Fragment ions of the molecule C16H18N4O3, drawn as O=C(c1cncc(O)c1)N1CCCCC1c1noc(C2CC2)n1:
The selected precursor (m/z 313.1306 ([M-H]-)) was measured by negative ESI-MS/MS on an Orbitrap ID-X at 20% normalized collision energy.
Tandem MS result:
# SMALL, ≤ 5 %
162.0302 [C7H4N3O2-], 201.0666 [C11H9N2O2-]
# MEDIUM, 5–30 %
228.0772, 286.1194 [C15H16N3O3-]
# LARGE, > 30 %
109.0403 [C5H5N2O-], 203.0820 [C11H11N2O2-], 313.1300 [C16H17N4O3-]
